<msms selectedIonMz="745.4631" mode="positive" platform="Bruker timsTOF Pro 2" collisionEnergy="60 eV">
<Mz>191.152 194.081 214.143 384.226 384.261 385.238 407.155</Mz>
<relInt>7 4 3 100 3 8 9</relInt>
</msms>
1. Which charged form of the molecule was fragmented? [2M+Na]+
2. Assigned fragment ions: 384.226 C20H31N3NaO3+, 214.143 C11H20NO3+, 194.081 C10H12NO3+, 191.152 C10H20N2Na+
3. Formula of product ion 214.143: C11H20NO3+
4. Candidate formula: C20H31N3O3
5. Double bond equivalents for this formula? 7
6. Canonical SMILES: CCC1CN(C)c2ccccc2CN1C(=O)NCC1(OC)CCOCC1
7. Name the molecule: 3-ethyl-N-[(4-methoxyoxan-4-yl)methyl]-1-methyl-2,3,4,5-tetrahydro-1H-1,4-benzodiazepine-4-carboxamide
